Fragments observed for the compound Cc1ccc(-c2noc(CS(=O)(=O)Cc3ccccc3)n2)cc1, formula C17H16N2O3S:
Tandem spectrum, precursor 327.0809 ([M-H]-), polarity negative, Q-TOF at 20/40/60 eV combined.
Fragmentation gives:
155.017 8% "C7H7O2S-" / 172.064 49% "C10H8N2O-" / 236.026 73% "C10H8N2O3S-" / 327.081 100% "C17H15N2O3S-"
CCS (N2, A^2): 179.8
